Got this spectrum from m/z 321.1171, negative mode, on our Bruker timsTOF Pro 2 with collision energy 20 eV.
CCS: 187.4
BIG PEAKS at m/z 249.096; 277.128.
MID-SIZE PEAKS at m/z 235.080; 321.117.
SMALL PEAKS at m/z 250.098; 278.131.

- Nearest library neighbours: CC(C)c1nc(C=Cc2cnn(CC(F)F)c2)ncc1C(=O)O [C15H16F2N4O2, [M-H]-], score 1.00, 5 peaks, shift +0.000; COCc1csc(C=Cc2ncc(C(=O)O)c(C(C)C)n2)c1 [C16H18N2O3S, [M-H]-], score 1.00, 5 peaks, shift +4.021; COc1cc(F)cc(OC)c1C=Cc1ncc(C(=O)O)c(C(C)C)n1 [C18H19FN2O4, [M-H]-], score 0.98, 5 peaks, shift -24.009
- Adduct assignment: [M-H]-
- Candidate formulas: C15H16F2N4O2 (+0.8 ppm), C17H20ClFN2O (-1.4 ppm), C10H19F5N4S (-2.1 ppm), C11H23N4O3PS (+4.7 ppm), C13H18N6O2S (+9.9 ppm); 53 CHNOPSFCl formulas within 10 ppm
- What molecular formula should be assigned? C15H16F2N4O2
- For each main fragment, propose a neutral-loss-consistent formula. 277.128 C14H15F2N4-, 249.096 C12H11F2N4-, 235.080 C11H9F2N4-
- In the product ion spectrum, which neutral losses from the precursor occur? CO2 (carbon dioxide) to 277.128
- What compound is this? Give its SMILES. CC(C)c1nc(C=Cc2cn(C)nc2C(F)F)ncc1C(=O)O
